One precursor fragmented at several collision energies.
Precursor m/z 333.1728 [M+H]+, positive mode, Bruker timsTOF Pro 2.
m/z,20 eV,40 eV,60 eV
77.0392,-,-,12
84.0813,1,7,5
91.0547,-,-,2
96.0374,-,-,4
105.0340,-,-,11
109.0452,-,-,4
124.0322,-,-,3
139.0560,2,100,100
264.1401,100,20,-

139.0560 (C8H8FO+) becomes the base peak at high energy, while 264.1401 (C15H19FNO2+) holds that role at low energy.
1. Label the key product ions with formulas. 264.1401 C15H19FNO2+, 139.0560 C8H8FO+, 105.0340 C7H5O+
2. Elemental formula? C17H21FN4O2
3. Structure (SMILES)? O=C(CCc1ccc(OC)c(F)c1)N1CCCC1Cn1ccnn1
